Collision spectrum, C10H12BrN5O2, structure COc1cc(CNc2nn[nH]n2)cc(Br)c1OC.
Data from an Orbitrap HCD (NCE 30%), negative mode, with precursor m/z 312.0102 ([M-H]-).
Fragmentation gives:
312.009 39
268.992 100
252.961 3
83.023 26
78.918 62
42.009 46
